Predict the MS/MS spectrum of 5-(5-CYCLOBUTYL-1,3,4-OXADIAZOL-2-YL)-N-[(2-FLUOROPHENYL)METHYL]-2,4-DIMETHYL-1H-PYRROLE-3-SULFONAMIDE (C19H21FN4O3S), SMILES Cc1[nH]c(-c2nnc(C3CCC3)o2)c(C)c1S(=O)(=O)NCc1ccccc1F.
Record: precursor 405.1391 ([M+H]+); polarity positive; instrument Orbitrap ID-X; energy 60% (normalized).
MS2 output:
# >30%
97.0757 [C5H9N2+] / 109.0445 [C7H6F+] / 53.0383 [C4H5+] / 80.0491 / 55.0539 [C4H7+] / 69.0443 [C3H5N2+]
# 5-30%
189.0896 [C10H11N3O+] / 54.0335 / 184.0062 / 309.0711 / 122.0598 / 67.0539 / 136.0390 / 126.0710 [C7H9FN+] / 204.0766 / 124.0554 [C7H7FN+]
